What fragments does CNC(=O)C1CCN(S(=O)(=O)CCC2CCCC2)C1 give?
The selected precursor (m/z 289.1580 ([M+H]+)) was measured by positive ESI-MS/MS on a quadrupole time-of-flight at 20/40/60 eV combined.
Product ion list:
69.070:3[C5H9+] 70.066:13[C4H8N+] 97.102:14[C7H13+] 98.061:8[C5H8NO+] 100.022:4[C4H6NS+] 100.076:7[C5H10NO+] 111.092:4[C6H11N2+] 129.103:14[C6H13N2O+] 162.022:6[C5H8NO3S+] 175.054:5[C6H11N2O2S+] 230.121:35[C11H20NO2S+] 258.116:69[C12H20NO3S+] 271.147:12[C13H23N2O2S+] 289.158:100[C13H25N2O3S+]
Collision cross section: 172.1
